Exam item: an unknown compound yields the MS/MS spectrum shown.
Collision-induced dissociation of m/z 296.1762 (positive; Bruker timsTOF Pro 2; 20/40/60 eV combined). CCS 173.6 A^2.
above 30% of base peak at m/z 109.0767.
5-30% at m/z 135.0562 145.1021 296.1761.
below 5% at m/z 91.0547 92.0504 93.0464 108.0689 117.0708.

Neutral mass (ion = [M+H]+): 296.1762 - 1.0073 = 295.1689 Da.
Formula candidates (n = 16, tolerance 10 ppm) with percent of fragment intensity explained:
C18H21N3O +1.6 ppm, 99%
C15H22FN3O2 -2.3 ppm, 100%
C15H25N3OS -9.9 ppm, 99%
Tie-break: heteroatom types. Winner C18H21N3O (+1.6 ppm, RDBE 10); runner-up C15H22FN3O2 needs more element kinds.
Which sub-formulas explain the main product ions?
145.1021 C11H13+, loss of C7H9N3O
135.0562 C7H7N2O+, loss of C11H15N
109.0767 C6H9N2+, loss of C12H13NO
108.0689 C6H8N2+, loss of C12H14NO
Fragment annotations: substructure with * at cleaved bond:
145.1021 *C1CC(C)(C)c2ccccc21
135.0562 *C(=O)Nc1ccncc1C
109.0767 *Nc1ccncc1C
108.0689 *Nc1ccncc1C
Pretty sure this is 3-(3,3-dimethyl-2,3-dihydro-1H-inden-1-yl)-1-(3-methylpyridin-4-yl)urea, C18H21N3O, SMILES Cc1cnccc1NC(=O)NC1CC(C)(C)c2ccccc21.
